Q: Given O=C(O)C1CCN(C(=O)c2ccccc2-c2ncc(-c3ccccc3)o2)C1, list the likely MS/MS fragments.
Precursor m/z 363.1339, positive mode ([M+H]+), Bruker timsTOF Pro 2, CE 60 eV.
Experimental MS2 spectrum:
* 76.032:13
* 77.039:11
* 104.026:100
* 105.034:32
* 116.050:4
* 130.029:2
* 144.045:2
* 165.070:31
* 191.073:6
* 192.080:4
* 193.066:20
* 202.065:3
* 219.068:2
* 220.076:7
* 221.062:11
* 248.072:15
CCS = 185.7
